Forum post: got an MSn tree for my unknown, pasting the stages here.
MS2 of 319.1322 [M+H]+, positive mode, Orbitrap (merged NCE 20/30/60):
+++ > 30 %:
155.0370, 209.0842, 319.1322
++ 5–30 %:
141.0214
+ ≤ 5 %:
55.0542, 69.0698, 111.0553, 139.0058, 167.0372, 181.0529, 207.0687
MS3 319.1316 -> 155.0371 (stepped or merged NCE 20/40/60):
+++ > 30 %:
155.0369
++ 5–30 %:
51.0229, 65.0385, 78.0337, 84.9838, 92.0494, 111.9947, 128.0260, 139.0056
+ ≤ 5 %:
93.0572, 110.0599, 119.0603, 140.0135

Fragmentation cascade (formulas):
C16H20ClN4O+ -(C9H12N2O)-> C7H8ClN2+
- Provide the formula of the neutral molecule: C16H19ClN4O
- Proposed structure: C(Oc1ncc(C)cn1)C1CCCN(c2ccncc2Cl)C1
